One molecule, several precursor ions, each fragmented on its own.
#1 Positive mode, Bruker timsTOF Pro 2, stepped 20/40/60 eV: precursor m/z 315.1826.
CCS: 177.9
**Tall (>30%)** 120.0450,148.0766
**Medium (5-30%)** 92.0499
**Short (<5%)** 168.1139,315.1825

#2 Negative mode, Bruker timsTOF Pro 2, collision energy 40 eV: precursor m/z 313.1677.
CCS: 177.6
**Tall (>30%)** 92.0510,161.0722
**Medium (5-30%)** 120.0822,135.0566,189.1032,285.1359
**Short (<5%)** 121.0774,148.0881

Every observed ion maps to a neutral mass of 314.1753 from 315.1826 as [M+H]+, 314.1750 from 313.1677 as [M-H]-.
formula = C17H22N4O2
fragments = from the [M-H]- precursor, 285.1359 C15H17N4O2-; 161.0722 C9H9N2O-; 135.0566 C7H7N2O-; 120.0822 C8H10N-; 92.0510 C6H6N-
smiles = Cc1cnn(C2C(O)CC2NC(=O)c2cc[nH]c2C2CCC2)c1
